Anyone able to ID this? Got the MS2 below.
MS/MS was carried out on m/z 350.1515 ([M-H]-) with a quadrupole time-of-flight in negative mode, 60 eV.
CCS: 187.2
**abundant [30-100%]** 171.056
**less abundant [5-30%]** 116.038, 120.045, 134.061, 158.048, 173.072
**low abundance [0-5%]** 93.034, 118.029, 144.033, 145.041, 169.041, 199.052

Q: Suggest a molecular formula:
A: C20H21N3O3
Q: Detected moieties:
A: amide, methoxy, benzene ring, pyrimidine
Q: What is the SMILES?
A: COc1ccc(C(C)NC(=O)CCc2nc3ccccc3c(=O)[nH]2)cc1
